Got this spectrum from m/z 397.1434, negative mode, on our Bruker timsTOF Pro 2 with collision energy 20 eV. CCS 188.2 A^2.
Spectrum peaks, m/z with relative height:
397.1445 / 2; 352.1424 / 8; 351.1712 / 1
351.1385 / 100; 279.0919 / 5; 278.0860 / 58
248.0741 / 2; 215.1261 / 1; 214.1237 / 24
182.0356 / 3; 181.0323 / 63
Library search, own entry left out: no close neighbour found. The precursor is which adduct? [M+HCOO]-. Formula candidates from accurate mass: C16H26ClFO5 (-0.2 ppm), C17H24N2O4S (-1.4 ppm), C11H25N6O3PS (+1.6 ppm), C13H25F4O4P (+7.2 ppm), C8H20F4N8OS (+10.0 ppm); 70 CHNOPSFCl formulas within 10 ppm. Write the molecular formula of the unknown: C17H24N2O4S. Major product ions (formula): 351.1385 C17H23N2O4S-; 278.0860 C14H16NO3S-; 181.0323 C9H9O2S-. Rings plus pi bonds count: 7. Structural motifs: amide; alcohol; sulfonamide; benzene ring; piperidine. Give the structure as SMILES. CNC(=O)CC1(O)CCCN(S(=O)(=O)c2ccc(C3CC3)cc2)C1. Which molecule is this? 2-[1-(4-cyclopropylbenzenesulfonyl)-3-hydroxypiperidin-3-yl]-N-methylacetamide.
